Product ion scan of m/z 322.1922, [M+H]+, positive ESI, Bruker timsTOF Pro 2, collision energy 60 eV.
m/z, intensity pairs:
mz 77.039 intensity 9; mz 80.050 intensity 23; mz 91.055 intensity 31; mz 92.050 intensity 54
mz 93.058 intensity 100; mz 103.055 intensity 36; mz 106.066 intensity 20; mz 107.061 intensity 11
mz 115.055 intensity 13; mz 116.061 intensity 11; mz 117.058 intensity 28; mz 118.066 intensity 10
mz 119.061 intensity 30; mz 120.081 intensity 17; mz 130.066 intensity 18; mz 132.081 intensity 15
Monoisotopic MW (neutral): 321.1841
Peak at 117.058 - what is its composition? C8H7N+
Going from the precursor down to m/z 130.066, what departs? C11H16N2O
Which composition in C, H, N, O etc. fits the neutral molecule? C20H23N3O
From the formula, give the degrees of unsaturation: 11
Detected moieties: urea; benzene ring; pyridine
Which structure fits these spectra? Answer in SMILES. c1ccc(C2(CNC(=O)N(Cc3cccnc3)C3CC3)CC2)cc1
